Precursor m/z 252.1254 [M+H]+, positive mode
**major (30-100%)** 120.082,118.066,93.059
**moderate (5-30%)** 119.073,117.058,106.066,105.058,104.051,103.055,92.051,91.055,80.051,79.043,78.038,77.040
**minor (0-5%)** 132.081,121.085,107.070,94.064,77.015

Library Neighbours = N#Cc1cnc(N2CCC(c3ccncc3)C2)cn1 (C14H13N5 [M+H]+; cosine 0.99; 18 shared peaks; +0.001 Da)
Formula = C14H13N5
Fragments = 120.082 C8H10N+, 118.066 C8H8N+, 106.066 C7H8N+, 104.051 C7H6N+, 93.059 C6H7N+, 92.051 C6H6N+, 91.055 C7H7+, 77.040 C6H5+
Smiles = N#Cc1cncc(N2CCC(c3ccncc3)C2)n1
Instrument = Bruker timsTOF Pro 2
Collision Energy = 60 eV
Ccs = 160.2
